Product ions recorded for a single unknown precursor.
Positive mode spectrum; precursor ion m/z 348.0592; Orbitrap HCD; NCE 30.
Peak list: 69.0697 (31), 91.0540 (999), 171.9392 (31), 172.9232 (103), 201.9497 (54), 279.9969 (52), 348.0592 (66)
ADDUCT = [M+H]+
FRAGMENTS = 279.9969 C12H11BrNO2+; 201.9497 C6H5BrNO2+; 172.9232 C5H2BrO2+; 171.9392 C5H3BrNO+; 91.0540 C7H7+; 69.0697 C5H9+
FORMULA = C17H18BrNO2
GROUPS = amide; benzene ring; furan; aryl bromide
SMILES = O=C(c1ccc(Br)o1)N(Cc1ccccc1)CC1CCC1
